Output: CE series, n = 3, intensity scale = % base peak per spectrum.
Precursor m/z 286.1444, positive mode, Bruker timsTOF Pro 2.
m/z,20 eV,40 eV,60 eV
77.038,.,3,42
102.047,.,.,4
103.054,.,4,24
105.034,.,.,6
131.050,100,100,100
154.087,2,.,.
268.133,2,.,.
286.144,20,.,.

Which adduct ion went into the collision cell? [M+H]+
Molecular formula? C17H19NO3
Annotation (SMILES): O=C(O)C12CCCC1CN(Cc1cc3ccccc3o1)C2
